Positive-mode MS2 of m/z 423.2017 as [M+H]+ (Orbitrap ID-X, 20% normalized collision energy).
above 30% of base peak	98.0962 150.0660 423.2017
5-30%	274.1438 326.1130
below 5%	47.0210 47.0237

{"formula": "C23H26N4O4", "smiles": "Cc1cn2nc(OCC3CCN(C(=O)CC4COc5ccccc5O4)CC3)ccc2n1"}
